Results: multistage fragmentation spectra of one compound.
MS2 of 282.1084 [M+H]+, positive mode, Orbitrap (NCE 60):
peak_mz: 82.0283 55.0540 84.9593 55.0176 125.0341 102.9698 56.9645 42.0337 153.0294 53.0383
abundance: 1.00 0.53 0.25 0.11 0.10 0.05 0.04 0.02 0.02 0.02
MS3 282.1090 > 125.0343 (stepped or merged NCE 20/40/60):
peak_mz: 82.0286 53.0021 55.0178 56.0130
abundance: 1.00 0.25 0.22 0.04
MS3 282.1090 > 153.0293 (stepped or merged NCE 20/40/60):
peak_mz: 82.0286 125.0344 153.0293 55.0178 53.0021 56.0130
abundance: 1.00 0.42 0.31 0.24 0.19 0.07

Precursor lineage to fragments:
C12H16N3O5+ -(C7H11NO3)-> C5H5N2O2+
C12H16N3O5+ -(C6H11NO2)-> C6H5N2O3+
- Predicted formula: C12H15N3O5
- Compound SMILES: O=C(O)CN(CC1CC1)C(=O)Cn1ccc(=O)[nH]c1=O
